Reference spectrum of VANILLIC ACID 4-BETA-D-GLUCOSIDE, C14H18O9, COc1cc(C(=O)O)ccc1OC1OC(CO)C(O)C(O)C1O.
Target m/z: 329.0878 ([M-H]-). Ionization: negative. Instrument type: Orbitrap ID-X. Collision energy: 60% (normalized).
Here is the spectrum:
[108.0215,100] C6H4O2-
[123.0451,8] C7H7O2-
[152.0115,42] C7H4O4-
[167.0350,3] C8H7O4-
